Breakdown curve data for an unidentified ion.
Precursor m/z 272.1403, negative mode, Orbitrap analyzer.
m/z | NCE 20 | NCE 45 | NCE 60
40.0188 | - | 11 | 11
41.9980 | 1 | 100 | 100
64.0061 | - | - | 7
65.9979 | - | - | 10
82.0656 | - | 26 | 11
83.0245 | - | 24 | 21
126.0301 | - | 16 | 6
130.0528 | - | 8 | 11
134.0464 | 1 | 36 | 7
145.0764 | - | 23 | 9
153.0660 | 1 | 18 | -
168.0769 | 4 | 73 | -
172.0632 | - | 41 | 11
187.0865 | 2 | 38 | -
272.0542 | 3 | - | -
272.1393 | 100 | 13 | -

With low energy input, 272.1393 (C15H18N3O2-) is the prominent product ion; with high energy input, 41.9980 (CNO-) is.
ADDUCT: [M-H]-
FORMULA: C15H19N3O2
SMILES: CC(Nc1cc(=O)n(C(C)C)c(=O)[nH]1)c1ccccc1
NAME: Mavacamten
